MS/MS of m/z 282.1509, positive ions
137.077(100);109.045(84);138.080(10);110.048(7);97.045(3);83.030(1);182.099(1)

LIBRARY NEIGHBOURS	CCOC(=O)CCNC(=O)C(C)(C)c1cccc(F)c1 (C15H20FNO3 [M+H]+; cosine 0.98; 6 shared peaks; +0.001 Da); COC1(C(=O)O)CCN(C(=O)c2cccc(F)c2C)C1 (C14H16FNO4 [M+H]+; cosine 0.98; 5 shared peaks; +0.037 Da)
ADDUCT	[M+H]+
CANDIDATE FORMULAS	C15H20FNO3 (+3.2 ppm), C10H21ClFN5O (+6.3 ppm), C18H19NO2 (+7.3 ppm); 17 CHNOPSFCl formulas within 10 ppm
FORMULA	C15H20FNO3
PRECURSOR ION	C15H21FNO3+
GROUPS	ester, amide, methoxy, benzene ring, aryl fluoride
SMILES	C(C(=O)OC)C(C)NC(=O)C(C)(C)c1ccc(F)cc1
INSTRUMENT	Bruker timsTOF Pro 2
COLLISION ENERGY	40 eV
CCS	162.4
